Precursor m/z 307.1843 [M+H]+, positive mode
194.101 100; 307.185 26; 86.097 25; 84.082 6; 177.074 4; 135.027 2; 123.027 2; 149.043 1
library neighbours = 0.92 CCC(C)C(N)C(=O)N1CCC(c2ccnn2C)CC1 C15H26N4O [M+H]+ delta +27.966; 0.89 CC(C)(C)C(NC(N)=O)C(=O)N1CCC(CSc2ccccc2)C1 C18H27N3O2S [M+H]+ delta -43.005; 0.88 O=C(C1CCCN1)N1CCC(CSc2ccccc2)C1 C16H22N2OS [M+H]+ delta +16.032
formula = C17H26N2OS
precursor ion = C17H27N2OS+
fragments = 194.101 C11H16NS+; 177.074 C11H13S+; 86.097 C5H12N+; 84.082 C5H10N+
smiles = CC(C)(C)C(N)C(=O)N1CCC(CSc2ccccc2)C1
name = (2S)-2-amino-3,3-dimethyl-1-{3-[(phenylsulfanyl)methyl]pyrrolidin-1-yl}butan-1-one
instrument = Bruker timsTOF Pro 2
collision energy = 20/40/60 eV combined
ccs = 168.3
